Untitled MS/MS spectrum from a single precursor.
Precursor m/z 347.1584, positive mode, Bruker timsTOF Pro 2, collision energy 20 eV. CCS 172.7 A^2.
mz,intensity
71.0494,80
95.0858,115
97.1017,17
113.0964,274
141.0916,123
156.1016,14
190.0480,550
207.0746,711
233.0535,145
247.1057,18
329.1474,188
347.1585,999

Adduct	[M+H]+
Formula	C16H21F3N2O3
Smiles	CCC1OCCCC1C(=O)NCc1cccnc1OCC(F)(F)F
